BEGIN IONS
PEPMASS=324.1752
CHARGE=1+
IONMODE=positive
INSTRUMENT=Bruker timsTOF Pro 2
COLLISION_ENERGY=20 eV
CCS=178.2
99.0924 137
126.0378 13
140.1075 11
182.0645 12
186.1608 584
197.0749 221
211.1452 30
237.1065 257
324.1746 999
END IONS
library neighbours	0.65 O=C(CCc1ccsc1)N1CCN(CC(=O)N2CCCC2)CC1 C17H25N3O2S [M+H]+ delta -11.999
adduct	[M+H]+
neutral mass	323.1667
formula	C16H25N3O2S
fragments	237.1065 C12H17N2OS+; 197.0749 C9H13N2OS+; 186.1608 C9H20N3O+
smiles	CC(C)NC(=O)CN1CCN(C(=O)CCc2ccsc2)CC1
